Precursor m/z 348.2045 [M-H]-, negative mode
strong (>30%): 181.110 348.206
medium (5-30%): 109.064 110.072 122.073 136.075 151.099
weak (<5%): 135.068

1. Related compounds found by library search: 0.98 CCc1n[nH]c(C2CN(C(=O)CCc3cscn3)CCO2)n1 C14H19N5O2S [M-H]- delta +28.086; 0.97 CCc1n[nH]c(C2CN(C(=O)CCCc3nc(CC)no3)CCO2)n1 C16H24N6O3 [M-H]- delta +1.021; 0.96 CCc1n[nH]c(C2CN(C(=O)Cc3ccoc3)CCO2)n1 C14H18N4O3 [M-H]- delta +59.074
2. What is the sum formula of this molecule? C17H27N5O3
3. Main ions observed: 181.110 C8H13N4O-; 151.099 C7H11N4-; 136.075 C8H10NO-; 135.068 C6H7N4-; 122.073 C6H8N3-; 110.072 C5H8N3-; 109.064 C7H9O-
4. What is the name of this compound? 2-(1-acetylpiperidin-2-yl)-1-[2-(3-ethyl-1H-1,2,4-triazol-5-yl)morpholin-4-yl]ethan-1-one
5. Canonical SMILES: CCc1n[nH]c(C2CN(C(=O)CC3CCCCN3C(C)=O)CCO2)n1
6. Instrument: Bruker timsTOF Pro 2
7. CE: stepped 20/40/60 eV
8. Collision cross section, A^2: 183.5
